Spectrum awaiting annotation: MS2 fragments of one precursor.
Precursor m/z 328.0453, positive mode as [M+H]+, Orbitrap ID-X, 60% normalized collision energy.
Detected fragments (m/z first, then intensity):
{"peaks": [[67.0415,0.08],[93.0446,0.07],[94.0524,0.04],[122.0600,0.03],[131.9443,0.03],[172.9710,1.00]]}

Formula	C13H15BrFN3O
Smiles	c1ccc(C(O)CNCc2c(Br)cnn2C)c(F)c1
